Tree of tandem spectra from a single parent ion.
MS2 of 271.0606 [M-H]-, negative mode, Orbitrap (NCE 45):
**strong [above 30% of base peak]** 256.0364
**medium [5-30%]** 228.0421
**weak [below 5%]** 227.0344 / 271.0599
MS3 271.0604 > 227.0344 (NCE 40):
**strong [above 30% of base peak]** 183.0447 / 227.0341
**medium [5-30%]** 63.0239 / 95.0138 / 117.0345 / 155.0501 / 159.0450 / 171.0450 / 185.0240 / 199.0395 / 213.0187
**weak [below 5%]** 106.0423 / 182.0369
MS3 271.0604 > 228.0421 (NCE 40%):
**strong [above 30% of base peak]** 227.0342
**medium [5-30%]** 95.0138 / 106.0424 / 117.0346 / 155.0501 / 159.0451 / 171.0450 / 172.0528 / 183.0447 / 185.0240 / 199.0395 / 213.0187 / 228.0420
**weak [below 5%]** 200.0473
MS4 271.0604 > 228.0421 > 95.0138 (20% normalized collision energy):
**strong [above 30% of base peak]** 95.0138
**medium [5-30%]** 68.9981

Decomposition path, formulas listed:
C15H11O5- -(C2H4O)-> C13H7O4-
C15H11O5- -(C2H3O)-> C13H8O4-
FORMULA: C15H12O5
SMILES: c1c(OC)cc2oc3cc(O)cc(C)c3c(=O)c2c1O
NAME: Griseoxanthone C
MAIN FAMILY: Trichocomaceae
